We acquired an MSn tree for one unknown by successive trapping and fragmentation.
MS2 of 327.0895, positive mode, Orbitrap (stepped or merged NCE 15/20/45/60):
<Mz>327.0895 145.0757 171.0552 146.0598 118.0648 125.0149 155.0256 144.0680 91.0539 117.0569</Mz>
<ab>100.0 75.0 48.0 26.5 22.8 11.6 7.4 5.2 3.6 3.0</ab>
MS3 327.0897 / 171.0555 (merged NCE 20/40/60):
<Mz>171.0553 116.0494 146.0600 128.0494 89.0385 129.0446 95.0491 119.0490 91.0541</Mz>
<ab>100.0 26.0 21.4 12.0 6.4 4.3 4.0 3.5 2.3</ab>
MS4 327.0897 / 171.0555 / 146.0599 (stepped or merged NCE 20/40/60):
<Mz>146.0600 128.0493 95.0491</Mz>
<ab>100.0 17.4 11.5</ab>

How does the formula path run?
C18H16ClN2O2+, minus C8H9ClO gives C10H7N2O+
- Precursor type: [M+H]+
- Identify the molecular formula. C18H15ClN2O2
- Structure, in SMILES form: COc1ccc(Cl)cc1CC(=O)Nc1cncc2ccccc12
